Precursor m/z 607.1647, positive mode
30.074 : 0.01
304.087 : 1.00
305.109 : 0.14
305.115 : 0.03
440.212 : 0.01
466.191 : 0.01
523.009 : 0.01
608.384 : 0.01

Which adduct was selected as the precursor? [2M+H]+
Q: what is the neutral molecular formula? C13H13N5O2S
MS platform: Bruker timsTOF Pro 2
Collision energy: 20 eV
CCS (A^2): 240.5
